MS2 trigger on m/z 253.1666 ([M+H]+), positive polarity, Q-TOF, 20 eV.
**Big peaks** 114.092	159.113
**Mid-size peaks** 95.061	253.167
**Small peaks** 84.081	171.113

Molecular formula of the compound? C12H20N4O2
State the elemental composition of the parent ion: C12H21N4O2+
Major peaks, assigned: 159.113 C7H15N2O2+, 114.092 C6H12NO+, 95.061 C5H7N2+
Unsaturation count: 5
Structure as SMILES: CCN1CCOCC1C(=O)NCc1c[nH]nc1C
